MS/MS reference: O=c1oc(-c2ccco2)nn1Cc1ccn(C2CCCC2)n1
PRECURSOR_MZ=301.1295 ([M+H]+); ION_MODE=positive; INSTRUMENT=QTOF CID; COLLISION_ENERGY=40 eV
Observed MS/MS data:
abundant (>30%)	81.0457
less abundant (5-30%)	96.0566,149.1081,161.0830,171.0678
low abundance (<5%)	83.0610,94.0298,95.0138,134.0724,160.0515,189.0778
CCS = 169.5
